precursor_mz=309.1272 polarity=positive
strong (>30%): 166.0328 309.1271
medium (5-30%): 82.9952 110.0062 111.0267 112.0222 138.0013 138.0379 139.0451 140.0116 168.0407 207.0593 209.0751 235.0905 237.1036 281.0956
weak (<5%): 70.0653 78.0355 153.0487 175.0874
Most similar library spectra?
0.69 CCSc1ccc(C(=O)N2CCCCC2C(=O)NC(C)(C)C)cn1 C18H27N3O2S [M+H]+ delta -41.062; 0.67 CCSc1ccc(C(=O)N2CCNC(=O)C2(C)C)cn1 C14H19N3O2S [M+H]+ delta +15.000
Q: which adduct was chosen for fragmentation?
[M+H]+
What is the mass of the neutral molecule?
308.1195
Give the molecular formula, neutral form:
C15H20N2O3S
Peak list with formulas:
235.0905 C12H15N2OS+, 209.0751 C10H13N2OS+, 166.0328 C8H8NOS+, 138.0013 C6H4NOS+, 110.0062 C5H4NS+
What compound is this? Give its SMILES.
CCOC(=O)C1CCCN1C(=O)c1ccnc(SCC)c1
MS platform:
Bruker timsTOF Pro 2
Collision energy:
20/40/60 eV combined
CCS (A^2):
174.0
